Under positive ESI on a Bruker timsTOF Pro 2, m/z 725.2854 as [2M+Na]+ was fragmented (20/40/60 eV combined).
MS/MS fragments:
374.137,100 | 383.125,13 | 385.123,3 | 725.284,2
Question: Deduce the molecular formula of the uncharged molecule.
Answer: C21H21NO4
Question: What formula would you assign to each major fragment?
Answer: 374.137 C21H21NNaO4+
